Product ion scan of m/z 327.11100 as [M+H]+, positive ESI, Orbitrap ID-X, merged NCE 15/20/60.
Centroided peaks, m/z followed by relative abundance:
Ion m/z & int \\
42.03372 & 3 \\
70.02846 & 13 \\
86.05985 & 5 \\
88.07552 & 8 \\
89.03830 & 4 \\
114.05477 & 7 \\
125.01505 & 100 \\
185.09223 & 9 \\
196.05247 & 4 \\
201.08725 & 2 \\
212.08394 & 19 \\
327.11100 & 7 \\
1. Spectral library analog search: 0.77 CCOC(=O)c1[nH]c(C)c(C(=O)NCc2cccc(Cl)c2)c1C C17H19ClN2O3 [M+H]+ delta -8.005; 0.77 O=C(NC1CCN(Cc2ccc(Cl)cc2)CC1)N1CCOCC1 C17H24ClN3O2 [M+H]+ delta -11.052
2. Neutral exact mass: 326.1033
3. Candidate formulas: C15H19ClN2O4 (+1.2 ppm), C14H19N2O5P (+1.7 ppm), C11H20FN2O6P (-1.8 ppm), C16H15ClN6 (-2.9 ppm), C13H15FN4O5 (+3.3 ppm); 30 CHNOPSFCl formulas within 5 ppm
4. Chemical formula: C15H19ClN2O4
5. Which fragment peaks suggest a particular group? 125.01505 = chlorobenzyl
6. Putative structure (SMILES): O=C(O)CCN(Cc1ccc(Cl)cc1)C(=O)N1CCOCC1
